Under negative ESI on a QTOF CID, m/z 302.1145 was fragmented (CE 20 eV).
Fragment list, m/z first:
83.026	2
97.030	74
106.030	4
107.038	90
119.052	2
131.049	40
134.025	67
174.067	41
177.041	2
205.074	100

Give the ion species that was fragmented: [M-H]-. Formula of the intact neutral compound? C15H17N3O4. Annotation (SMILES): Cc1nc(COc2ccc(NC(=O)C3(O)CCC3)cc2)no1.
